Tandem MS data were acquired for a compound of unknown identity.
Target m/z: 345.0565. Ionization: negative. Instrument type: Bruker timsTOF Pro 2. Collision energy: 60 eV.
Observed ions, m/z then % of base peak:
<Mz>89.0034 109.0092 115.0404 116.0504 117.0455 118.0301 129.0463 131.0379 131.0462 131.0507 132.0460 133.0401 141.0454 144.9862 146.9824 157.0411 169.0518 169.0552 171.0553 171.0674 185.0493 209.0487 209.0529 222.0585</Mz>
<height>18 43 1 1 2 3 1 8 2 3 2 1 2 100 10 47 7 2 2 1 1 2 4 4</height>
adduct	[M-H]-
precursor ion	C16H11ClFN4O2-
fragments	169.0518 C9H5N4-; 144.9862 C6H3ClFO-; 109.0092 C6H2FO-; 89.0034 C6HO-
formula	C16H12ClFN4O2
rdbe	12
smiles	c1(-c2nnc[nH]2)ccc(NC(=O)COc2ccc(F)cc2Cl)cc1
